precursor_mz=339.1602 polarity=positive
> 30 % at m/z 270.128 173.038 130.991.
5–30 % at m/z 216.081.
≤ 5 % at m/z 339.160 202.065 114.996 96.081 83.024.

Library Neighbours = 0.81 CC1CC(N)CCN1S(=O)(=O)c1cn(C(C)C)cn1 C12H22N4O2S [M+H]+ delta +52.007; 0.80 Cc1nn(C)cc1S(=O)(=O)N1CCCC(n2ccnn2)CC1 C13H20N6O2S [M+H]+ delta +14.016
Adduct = [M+H]+
Candidate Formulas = C14H22N6O2S (+1.3 ppm), C12H24FN4O4P (+3.0 ppm), C9H22F4N6OS (+5.1 ppm), C8H22ClF3N8O (-8.3 ppm); 51 CHNOPSFCl formulas within 10 ppm
Formula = C14H22N6O2S
Rdbe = 7
Smiles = CC(C)n1cc(S(=O)(=O)N2CCCC(n3ccnn3)CC2)cn1
Instrument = Bruker timsTOF Pro 2
Collision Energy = 20/40/60 eV combined
Ccs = 180.9
